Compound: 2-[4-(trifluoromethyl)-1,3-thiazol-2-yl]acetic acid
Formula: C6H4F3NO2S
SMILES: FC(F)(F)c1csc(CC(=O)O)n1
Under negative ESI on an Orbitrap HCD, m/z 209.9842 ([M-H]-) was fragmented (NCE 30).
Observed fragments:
High (>30%): 165.9940
Mid (5-30%): 70.9958 145.9879
Low (<5%): 105.9754 125.9818
